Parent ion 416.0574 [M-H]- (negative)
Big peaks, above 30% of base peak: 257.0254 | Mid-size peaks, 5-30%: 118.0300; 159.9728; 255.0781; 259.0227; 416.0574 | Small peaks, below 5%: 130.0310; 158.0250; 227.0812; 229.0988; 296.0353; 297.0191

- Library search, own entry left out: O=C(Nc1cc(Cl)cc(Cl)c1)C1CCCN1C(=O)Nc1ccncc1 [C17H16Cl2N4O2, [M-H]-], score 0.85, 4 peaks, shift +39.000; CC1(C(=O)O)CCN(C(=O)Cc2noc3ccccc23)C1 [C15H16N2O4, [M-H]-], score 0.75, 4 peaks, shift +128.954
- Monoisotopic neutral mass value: 417.0647
- Which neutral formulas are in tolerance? C20H17Cl2N3O3 (0.0 ppm), C14H22F2NO5PS2 (+0.4 ppm), C20H16FNO6S (-8.5 ppm), C15H15Cl2F2N7O (-8.7 ppm), C16H14F3N3O5S (+9.7 ppm); 247 CHNOPSFCl formulas within 10 ppm
- Formula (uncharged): C20H17Cl2N3O3
- Product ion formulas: 257.0254 C11H11Cl2N2O-; 255.0781 C14H11N2O3-; 159.9728 C6H4Cl2N-; 158.0250 C9H4NO2-; 118.0300 C7H4NO-
- Can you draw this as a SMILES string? O=C(Nc1ccc(Cl)cc1Cl)C1CCCN1C(=O)Cc1noc2ccccc12
- Instrument: Bruker timsTOF Pro 2
- CE: 20/40/60 eV combined
- CCS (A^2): 193.5
